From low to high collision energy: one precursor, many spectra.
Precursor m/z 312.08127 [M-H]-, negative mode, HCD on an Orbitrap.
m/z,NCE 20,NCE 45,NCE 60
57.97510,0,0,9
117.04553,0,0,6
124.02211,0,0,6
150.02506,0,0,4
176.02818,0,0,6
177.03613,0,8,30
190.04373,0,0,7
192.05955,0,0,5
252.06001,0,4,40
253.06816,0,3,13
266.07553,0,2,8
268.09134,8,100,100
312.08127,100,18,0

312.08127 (C16H14N3O2S-) rules the low-energy spectrum, and 268.09134 (C15H14N3S-) rules the high-energy one.
Fragments	268.09134 C15H14N3S-; 252.06001 C14H10N3S-
Formula	C16H15N3O2S
Smiles	Cc1nc(Nc2ccc(C(=O)O)cc2)c2c(C)c(C)sc2n1
